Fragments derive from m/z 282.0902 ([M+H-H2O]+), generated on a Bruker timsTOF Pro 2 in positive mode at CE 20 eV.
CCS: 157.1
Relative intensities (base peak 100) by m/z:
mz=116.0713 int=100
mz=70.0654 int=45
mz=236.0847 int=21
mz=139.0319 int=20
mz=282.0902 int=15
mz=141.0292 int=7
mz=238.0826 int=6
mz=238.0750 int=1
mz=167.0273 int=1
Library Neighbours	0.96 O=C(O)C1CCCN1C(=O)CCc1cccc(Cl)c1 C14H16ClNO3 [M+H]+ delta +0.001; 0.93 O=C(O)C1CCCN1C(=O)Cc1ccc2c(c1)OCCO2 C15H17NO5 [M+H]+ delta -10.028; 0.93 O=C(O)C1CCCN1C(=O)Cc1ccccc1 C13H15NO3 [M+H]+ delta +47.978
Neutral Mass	299.0940
Formula	C12H17N3O4S
Fragments	116.0713 C5H10NO2+, 70.0654 C4H8N+
Smiles	CNS(=O)(=O)c1ccc(C(=O)NCCCC(N)=O)cc1
Name	4-{[4-(methylsulfamoyl)phenyl]formamido}butanamide
